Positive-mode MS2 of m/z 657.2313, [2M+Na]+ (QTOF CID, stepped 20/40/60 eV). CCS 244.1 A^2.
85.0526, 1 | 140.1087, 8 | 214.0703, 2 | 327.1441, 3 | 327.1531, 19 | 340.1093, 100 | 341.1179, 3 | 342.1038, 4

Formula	C16H19N3O2S
Fragments	340.1093 C16H19N3NaO2S+; 140.1087 C8H14NO+
Groups	amide; nitrile; thioether; benzene ring
Smiles	CC(C)CNC(=O)C1CSCN1C(=O)c1cccc(C#N)c1
